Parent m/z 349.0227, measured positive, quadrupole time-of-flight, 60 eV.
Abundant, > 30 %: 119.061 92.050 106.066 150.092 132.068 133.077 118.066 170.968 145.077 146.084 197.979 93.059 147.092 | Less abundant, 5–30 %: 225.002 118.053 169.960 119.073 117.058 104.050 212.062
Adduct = [M+H]+
Formula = C12H17BrN2O3S
Rdbe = 5
Groups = aniline nitrogen; sulfonamide; benzene ring; morpholine; aryl bromide
Smiles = CCS(=O)(=O)Nc1cc(N2CCOCC2)ccc1Br
